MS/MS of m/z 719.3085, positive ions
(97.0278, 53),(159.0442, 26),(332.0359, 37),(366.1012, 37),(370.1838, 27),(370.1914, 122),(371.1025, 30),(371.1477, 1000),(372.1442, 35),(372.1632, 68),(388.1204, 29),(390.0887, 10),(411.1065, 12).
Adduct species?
[2M+Na]+
Monoisotopic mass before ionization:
348.1598
Anyone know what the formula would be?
C17H21FN4O3
Determine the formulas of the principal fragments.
97.0278 C5H5O2+
Structure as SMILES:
CCOC(=O)NCCC(=O)Nc1ccc(-n2nc(C)cc2C)c(F)c1
MS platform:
Bruker timsTOF Pro 2
CE:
60 eV
CCS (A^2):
254.2
